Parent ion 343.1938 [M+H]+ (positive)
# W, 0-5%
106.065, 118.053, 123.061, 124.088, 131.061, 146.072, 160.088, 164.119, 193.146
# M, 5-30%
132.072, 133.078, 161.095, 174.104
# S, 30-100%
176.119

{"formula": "C19H23FN4O", "groups": "amide, benzene ring, pyrrolidine, aryl fluoride", "smiles": "C1(c2ccc(N(C)C)nn2)CCCN1C(=O)Cc1cc(C)ccc1F", "instrument": "Bruker timsTOF Pro 2", "collision_energy": "40 eV", "ccs": "182.6"}
